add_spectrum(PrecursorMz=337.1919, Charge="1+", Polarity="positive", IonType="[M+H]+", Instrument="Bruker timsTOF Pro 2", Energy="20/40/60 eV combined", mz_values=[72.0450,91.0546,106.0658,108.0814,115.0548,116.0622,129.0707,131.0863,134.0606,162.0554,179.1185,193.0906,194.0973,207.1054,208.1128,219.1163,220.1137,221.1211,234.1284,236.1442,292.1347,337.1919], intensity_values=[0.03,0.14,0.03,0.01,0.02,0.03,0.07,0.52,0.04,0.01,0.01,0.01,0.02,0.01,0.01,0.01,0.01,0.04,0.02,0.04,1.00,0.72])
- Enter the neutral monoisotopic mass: 336.1838
- Formula, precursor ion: C21H25N2O2+
- Fragment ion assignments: 292.1347 C19H18NO2+, 131.0863 C10H11+, 91.0546 C7H7+
- m/z 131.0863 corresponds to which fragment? C10H11+
- Which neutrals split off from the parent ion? C2H7N (dimethylamine or ethylamine) to 292.1347
- Peaks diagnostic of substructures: 91.0546 = benzyl/tropylium
- Elemental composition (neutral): C21H24N2O2
- What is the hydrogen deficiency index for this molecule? 11
- Detected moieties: amide, benzene ring
- Structure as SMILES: Cc1ccc(C(=O)N(C)C)cc1NC(=O)C1CCCc2ccccc21
